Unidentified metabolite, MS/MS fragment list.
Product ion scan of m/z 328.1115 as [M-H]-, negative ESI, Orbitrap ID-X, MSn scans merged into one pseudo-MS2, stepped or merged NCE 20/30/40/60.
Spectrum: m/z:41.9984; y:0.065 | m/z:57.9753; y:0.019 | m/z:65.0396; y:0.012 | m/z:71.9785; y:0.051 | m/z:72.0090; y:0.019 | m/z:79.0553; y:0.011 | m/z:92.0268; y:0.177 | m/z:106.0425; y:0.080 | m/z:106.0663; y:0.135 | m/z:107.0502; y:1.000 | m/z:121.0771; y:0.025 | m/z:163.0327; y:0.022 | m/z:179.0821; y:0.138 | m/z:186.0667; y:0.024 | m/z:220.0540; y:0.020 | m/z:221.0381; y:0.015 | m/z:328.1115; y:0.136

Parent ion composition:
C17H18N3O2S-
If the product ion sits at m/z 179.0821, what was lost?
C8H7NS
Diagnostic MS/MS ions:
41.9984 = cyanate
Give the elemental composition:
C17H19N3O2S
Which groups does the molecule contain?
amide, benzene ring
Translate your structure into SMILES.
Cc1cccc(OCC(=O)NNC(=S)NCc2ccccc2)c1
Exam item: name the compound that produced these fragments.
2-{[(3-methylphenyl)oxy]acetyl}-N-(phenylmethyl)hydrazinecarbothioamide
